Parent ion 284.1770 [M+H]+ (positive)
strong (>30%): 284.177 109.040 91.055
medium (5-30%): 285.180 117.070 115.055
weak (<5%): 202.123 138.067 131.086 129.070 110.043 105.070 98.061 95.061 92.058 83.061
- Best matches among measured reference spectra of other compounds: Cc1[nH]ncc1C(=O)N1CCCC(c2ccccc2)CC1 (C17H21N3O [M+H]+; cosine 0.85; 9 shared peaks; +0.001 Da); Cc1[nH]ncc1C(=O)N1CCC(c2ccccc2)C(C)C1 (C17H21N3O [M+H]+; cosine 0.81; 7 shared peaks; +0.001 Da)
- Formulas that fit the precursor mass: C7H22FN9S (-2.0 ppm), C16H26ClNO (-2.0 ppm), C17H21N3O (+4.5 ppm), C12H27FNO3P (-5.4 ppm), C9H25N5O3S (+6.8 ppm); 14 CHNOPSFCl formulas within 10 ppm
- Which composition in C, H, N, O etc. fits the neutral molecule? C17H21N3O
- Give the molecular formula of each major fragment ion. 131.086 C10H11+, 117.070 C9H9+, 115.055 C9H7+, 109.040 C5H5N2O+, 91.055 C7H7+
- Diagnostic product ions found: 91.055 = benzyl/tropylium
- Structure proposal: Cn1nccc1C(=O)N1CCCC1CCc1ccccc1
- Instrument: Bruker timsTOF Pro 2
- Collision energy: stepped 20/40/60 eV
- CCS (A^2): 166.3
